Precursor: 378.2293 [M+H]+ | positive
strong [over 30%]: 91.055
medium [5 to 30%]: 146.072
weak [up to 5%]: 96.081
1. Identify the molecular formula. C22H27N5O
2. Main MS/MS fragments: 146.072 C8H8N3+, 96.081 C6H10N+, 91.055 C7H7+
3. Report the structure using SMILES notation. Cc1cc(C(=O)NC(C)C2CCN(Cc3ccccc3)C2)c2cnn(C)c2n1
4. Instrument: Bruker timsTOF Pro 2
5. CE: 60 eV
6. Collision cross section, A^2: 199.5
